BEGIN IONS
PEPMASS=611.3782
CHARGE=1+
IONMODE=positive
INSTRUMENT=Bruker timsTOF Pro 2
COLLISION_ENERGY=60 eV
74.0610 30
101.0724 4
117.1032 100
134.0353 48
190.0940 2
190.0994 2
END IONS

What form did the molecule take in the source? [2M+H]+. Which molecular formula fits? C15H23N5O2. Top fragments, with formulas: 134.0353 C6H4N3O+; 117.1032 C5H13N2O+; 101.0724 C4H9N2O+; 74.0610 C3H8NO+. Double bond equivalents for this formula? 7. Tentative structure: CNC(=O)CCN(C)C(=O)Nc1cc(C#N)cn1C(C)(C)C.
